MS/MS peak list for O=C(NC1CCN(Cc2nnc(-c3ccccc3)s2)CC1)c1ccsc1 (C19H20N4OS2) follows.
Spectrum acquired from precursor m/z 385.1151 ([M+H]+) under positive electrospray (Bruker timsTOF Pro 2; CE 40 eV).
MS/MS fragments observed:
110.9903; 88 [C5H3OS+] | 180.0482; 100 [C9H10NOS+] | 194.0637; 3 [C10H12NOS+] | 223.0904; 36 [C11H15N2OS+]
Ion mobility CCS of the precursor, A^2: 197.5
